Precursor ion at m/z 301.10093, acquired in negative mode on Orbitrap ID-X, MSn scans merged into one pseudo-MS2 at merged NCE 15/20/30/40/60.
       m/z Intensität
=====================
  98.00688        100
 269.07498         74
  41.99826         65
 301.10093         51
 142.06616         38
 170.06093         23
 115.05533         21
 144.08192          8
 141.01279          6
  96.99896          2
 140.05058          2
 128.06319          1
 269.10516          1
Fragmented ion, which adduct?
[M-H]-
Formula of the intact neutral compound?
C16H18N2O2S
Annotate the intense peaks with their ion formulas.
269.07498 C15H13N2OS-; 170.06093 C11H8NO-; 144.08192 C10H10N-; 142.06616 C10H8N-; 141.01279 C5H5N2OS-; 115.05533 C9H7-; 98.00688 C4H4NS-; 41.99826 CNO-
Peaks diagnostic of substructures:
41.99826 = cyanate
Proposed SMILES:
COC1(CNC(=O)Nc2cccs2)Cc2ccccc2C1
